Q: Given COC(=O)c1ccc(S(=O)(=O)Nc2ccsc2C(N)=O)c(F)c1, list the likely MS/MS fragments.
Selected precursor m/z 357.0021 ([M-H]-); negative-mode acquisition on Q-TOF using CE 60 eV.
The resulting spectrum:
Intense (above 30% of base peak):
171.0150
Moderate (5-30%):
110.0168 / 133.0292 / 138.0348 / 153.0353 / 170.0070 / 191.0207 / 234.9762
Faint (below 5%):
75.0225 / 96.9983 / 98.0062 / 114.0346 / 144.9997 / 158.0409
Collision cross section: 187.2
